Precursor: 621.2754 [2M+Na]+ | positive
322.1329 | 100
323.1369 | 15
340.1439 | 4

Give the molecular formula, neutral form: C17H18FN3O. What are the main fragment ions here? 322.1329 C17H18FN3NaO+. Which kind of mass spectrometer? Bruker timsTOF Pro 2. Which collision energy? 20 eV. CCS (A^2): 251.2.
